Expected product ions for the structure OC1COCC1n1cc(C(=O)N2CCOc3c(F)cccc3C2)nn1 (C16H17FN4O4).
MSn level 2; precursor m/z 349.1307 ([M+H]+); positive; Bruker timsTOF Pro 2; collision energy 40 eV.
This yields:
|| mass/charge || RA ||
|| 69.035 || 0.05 ||
|| 80.050 || 0.05 ||
|| 82.066 || 0.05 ||
|| 87.045 || 0.07 ||
|| 94.029 || 0.05 ||
|| 96.045 || 0.08 ||
|| 110.061 || 0.08 ||
|| 111.056 || 1.00 ||
|| 112.040 || 0.05 ||
|| 125.041 || 0.17 ||
|| 149.041 || 0.04 ||
|| 153.067 || 0.11 ||
|| 156.066 || 0.27 ||
|| 166.067 || 0.27 ||
|| 182.057 || 0.04 ||
|| 225.099 || 0.32 ||
